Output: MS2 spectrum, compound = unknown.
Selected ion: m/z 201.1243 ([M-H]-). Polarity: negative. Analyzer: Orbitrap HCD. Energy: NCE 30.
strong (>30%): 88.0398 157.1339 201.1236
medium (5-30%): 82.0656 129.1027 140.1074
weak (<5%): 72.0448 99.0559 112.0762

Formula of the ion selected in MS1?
C9H17N2O3-
Which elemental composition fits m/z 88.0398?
C3H6NO2-
Molecular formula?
C9H18N2O3
Superclass/class:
Carboxylic acids and derivatives
What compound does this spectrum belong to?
L-Leucyl-L-alanine
Top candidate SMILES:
C(=O)(NC(C)C(=O)O)C(N)CC(C)C
